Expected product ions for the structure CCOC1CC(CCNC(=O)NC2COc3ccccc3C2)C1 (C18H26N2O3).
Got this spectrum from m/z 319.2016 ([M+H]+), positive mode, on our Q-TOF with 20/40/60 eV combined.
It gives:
77.0398 7 C6H5+
79.0551 12 C6H7+
81.0709 8 C6H9+
98.0972 10 C6H12N+
103.0551 6 C8H7+
105.0707 55 C8H9+
107.0499 8 C7H7O+
124.0765 4 C7H10NO+
133.0655 99 C9H9O+
144.1388 7 C8H18NO+
150.0920 100 C9H12NO+
273.1603 42 C16H21N2O2+
319.2023 7 C18H27N2O3+
